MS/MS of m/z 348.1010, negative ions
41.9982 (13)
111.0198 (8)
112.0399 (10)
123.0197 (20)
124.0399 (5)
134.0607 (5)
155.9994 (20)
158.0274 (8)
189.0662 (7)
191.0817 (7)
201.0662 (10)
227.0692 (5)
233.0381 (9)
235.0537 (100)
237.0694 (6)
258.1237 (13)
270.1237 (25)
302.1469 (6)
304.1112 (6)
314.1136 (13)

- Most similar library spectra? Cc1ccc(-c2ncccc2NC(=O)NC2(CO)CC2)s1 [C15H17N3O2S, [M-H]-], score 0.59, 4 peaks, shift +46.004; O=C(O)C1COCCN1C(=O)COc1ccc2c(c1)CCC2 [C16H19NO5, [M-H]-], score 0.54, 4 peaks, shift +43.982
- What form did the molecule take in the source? [M-H]-
- Molecular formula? C16H19N3O4S
- What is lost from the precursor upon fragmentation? H2S (hydrogen sulfide) to 314.1136
- Informative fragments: 41.9982 = cyanate
- Superclass/class: Organic acids and derivatives > Carboxylic acids and derivatives > Amino acids, peptides, and analogues
- Report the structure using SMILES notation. C1(NC(=O)C(N)C2=CCC=CC2)C(=O)N2C(C(=O)O)=C(C)CSC12
- Best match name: cephradine
- Instrument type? Orbitrap ID-X, MSn scans merged into one pseudo-MS2
- Which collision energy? stepped or merged NCE 15/20/40/60
